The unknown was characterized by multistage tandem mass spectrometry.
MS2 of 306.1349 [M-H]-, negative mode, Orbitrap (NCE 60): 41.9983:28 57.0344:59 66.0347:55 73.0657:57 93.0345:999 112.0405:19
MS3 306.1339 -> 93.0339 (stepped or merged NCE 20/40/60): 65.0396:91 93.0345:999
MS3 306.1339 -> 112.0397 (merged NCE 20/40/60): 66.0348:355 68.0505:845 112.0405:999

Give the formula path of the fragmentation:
C16H20NO5- -(C10H15NO4)-> C6H5O-
C16H20NO5- -(C11H14O3)-> C5H6NO2-
{"formula": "C16H21NO5", "smiles": "CC(C)(C)OC(=O)N1CC(Oc2ccccc2)CC1C(=O)O"}
